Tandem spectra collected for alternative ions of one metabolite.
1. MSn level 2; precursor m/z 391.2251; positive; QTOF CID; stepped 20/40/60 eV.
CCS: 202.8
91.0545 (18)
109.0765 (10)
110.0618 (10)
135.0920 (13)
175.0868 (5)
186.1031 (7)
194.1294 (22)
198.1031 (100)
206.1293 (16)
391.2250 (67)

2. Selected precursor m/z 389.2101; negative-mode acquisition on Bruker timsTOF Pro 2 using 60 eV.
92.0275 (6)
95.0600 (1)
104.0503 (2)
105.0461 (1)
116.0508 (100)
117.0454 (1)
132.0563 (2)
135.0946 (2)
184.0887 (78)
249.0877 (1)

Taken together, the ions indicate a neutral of 390.2178 from 391.2251 as [M+H]+, 390.2174 from 389.2101 as [M-H]-.
Molecular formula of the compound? C22H26N6O
Dominant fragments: from the [M-H]- precursor, 184.0887 C11H10N3-; 116.0508 C8H6N-
Which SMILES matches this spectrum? Cc1c(C2C(CNc3ccnc(Cc4ccccc4)n3)CC(=O)N2C)cnn1C
